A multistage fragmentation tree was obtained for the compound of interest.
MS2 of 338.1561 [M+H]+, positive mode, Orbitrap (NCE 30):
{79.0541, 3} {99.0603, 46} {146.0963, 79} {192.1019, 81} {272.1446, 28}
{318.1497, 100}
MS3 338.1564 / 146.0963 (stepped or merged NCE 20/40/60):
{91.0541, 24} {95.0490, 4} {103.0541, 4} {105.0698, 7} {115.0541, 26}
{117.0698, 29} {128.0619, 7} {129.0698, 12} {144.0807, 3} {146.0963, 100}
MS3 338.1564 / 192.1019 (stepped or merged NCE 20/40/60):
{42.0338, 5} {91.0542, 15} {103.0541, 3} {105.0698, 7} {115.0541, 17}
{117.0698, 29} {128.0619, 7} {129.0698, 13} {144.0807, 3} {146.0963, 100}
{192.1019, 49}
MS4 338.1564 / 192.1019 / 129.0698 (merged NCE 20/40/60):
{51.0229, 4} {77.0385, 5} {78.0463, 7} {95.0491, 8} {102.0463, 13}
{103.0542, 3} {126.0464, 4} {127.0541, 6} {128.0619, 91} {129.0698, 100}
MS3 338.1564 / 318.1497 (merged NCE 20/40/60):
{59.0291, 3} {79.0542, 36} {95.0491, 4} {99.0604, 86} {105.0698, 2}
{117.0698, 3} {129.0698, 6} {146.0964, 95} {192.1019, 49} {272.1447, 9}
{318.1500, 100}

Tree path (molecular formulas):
C18H22F2NO3+, minus C8H10F2O3 gives C10H12N+
C18H22F2NO3+, minus C7H8F2O gives C11H14NO2+, minus CH5NO2 gives C10H9+
C18H22F2NO3+, minus FH gives C18H21FNO3+
FORMULA: C18H21F2NO3
SMILES: O=C(C1CCC(F)(F)CC1)N1CCC(C(=O)O)(c2ccccc2)C1
